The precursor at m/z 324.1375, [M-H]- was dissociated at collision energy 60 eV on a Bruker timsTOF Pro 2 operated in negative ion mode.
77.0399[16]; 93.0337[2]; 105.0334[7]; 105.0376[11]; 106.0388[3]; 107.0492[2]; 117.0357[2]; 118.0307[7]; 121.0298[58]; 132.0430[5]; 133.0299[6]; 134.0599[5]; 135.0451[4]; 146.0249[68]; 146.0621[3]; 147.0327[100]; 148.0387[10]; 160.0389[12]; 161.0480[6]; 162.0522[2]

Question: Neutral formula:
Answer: C17H24ClNO3
Question: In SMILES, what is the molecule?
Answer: CC(O)(CNC(=O)Cc1ccc(O)cc1Cl)C1CCCCC1
Question: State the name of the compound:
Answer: 2-(2-chloro-4-hydroxyphenyl)-N-(2-cyclohexyl-2-hydroxypropyl)acetamide
